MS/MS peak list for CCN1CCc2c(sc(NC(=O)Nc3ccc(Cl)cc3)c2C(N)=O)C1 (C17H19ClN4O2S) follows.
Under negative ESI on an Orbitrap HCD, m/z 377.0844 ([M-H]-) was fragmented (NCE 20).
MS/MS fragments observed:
181.0800 <59> "C9H13N2S-"
190.0980 <6>
224.0855 <100>
257.1034 <3>
